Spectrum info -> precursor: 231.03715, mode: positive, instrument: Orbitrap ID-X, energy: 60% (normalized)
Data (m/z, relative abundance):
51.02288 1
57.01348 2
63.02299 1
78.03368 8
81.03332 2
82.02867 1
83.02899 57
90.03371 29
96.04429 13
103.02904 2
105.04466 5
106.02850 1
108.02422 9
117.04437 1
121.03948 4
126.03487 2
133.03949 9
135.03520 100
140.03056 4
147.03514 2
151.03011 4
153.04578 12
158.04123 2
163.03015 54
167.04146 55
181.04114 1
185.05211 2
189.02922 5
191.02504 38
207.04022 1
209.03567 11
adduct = [M+H]+
neutral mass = 230.0303
precursor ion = C9H6F3N2O2+
fragments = 191.02504 C9H4FN2O2+, 167.04146 C8H5F2N2+, 163.03015 C8H4FN2O+, 133.03949 C7H5N2O+
formula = C9H5F3N2O2
rdbe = 7
groups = carboxylic acid; pyridine; imidazole; trifluoromethyl
smiles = n12ccccc1nc(C(F)(F)F)c2C(=O)O
name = 2-(trifluoromethyl)imidazo[1,2-a]pyridine-3-carboxylic acid
